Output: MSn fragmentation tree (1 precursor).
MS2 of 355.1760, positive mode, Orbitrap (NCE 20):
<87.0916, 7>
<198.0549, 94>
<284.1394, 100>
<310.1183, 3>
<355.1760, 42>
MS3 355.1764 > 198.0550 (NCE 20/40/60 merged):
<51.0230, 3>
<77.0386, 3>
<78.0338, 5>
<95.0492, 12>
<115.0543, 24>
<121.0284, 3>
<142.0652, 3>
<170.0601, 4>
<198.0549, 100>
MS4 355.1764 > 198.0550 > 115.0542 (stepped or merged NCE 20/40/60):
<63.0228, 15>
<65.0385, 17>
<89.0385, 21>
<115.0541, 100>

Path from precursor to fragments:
C19H23N4O3+ -(C7H15N3O)-> C12H8NO2+
Adduct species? [M+H]+. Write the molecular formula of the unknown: C19H22N4O3. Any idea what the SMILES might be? C(=O)(c1cnccc1Oc1ccccc1)N1CCN(C(=O)NCC)CC1.
